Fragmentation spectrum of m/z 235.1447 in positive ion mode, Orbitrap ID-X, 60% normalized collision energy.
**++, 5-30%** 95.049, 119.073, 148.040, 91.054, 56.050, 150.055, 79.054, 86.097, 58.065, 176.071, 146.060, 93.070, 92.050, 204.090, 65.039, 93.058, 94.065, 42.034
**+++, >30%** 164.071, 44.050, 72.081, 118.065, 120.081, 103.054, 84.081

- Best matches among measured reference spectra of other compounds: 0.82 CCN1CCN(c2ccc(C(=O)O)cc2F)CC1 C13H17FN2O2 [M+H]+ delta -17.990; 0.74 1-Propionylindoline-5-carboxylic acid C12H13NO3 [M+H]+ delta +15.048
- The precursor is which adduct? [M+H]+
- Which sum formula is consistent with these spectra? C13H18N2O2
- Sum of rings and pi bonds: 6
- Compound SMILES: CCN1CCN(c2ccc(C(=O)O)cc2)CC1
- Identified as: 4-(4-ETHYLPIPERAZIN-1-YL)BENZOIC ACID
